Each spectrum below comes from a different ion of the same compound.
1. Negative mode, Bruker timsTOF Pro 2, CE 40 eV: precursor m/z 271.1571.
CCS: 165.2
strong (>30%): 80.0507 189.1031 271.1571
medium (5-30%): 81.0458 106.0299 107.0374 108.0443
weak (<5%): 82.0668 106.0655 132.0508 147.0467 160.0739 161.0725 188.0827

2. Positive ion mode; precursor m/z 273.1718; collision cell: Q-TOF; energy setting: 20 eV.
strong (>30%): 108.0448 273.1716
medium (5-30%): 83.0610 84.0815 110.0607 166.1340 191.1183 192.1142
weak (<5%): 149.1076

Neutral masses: 272.1644 from 271.1571 as [M-H]-, 272.1645 from 273.1718 as [M+H]+.
formula	C15H20N4O
fragments	from the [M-H]- precursor, 189.1031 C11H13N2O-; 108.0443 C6H6NO-; 106.0299 C6H4NO-; 81.0458 C4H5N2-; 80.0507 C5H6N-
smiles	c1cc(C2CCCCN2C(=O)c2c[nH]cc2C)n(C)n1
